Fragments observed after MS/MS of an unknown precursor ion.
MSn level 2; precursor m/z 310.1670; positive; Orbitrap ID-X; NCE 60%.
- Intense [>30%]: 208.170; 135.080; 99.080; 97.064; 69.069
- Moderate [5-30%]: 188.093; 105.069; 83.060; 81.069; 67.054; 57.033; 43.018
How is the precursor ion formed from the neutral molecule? [M+H]+. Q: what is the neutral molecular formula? C16H24ClN3O. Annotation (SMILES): Clc1cnn(C2CC3CCC(C2)N3CC2CCOCC2)c1.
